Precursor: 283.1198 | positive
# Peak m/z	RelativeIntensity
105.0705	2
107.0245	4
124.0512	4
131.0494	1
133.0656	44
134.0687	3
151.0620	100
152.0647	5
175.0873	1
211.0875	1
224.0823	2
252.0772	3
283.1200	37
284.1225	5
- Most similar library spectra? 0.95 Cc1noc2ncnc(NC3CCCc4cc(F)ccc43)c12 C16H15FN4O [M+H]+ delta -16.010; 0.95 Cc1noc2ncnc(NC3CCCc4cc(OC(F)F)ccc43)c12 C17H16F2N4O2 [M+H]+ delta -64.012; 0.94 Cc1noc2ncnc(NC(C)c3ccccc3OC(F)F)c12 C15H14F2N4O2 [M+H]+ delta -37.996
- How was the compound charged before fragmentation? [M+H]+
- Mass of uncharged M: 282.1117
- Empirical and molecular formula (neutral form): C15H14N4O2
- Proposed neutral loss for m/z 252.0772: CH5N
- Functional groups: alcohol, benzene ring, pyrimidine
- Annotation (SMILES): Cc1noc2ncnc(NC3c4ccccc4CC3O)c12
- State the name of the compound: (1S,2R)-1-({3-methyl-[1,2]oxazolo[5,4-d]pyrimidin-4-yl}amino)-2,3-dihydro-1H-inden-2-ol
- Which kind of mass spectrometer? Bruker timsTOF Pro 2
- Collision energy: 20 eV
- Collision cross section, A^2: 164.4
